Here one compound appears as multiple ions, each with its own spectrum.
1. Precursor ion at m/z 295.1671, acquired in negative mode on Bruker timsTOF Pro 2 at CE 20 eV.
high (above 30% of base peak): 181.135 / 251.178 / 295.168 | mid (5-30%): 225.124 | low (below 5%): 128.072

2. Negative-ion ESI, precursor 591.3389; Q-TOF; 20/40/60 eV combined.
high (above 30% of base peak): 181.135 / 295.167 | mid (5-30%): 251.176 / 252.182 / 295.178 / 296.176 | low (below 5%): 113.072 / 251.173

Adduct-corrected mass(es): 296.1744 from 295.1671 as [M-H]-; 296.1731 from 591.3389 as [2M-H]-.
{"formula": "C15H24N2O4", "fragments": "from the [M-H]- precursor, 251.178 C14H23N2O2-; 225.124 C11H17N2O3-; 181.135 C10H17N2O-; 128.072 C6H10NO2-", "smiles": "CCCC(=O)N1CCCC1C(=O)N1CCCC(C(=O)O)C1"}
